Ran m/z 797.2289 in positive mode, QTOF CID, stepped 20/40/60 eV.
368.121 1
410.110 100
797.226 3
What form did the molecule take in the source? [2M+Na]+
Formula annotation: C20H16F3N3O2
Calculated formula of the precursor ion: C40H32F6N6NaO4+
How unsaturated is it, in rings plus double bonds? 13
